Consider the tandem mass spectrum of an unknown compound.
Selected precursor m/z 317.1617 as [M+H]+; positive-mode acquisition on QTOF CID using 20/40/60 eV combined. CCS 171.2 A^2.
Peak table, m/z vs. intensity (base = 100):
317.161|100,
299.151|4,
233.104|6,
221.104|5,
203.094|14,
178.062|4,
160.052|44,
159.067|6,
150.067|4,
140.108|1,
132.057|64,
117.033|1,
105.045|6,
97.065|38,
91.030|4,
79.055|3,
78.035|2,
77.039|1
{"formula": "C16H20N4O3", "smiles": "Cn1cnc2c(C(=O)N3CCOC4(CCCOC4)C3)ccnc21"}
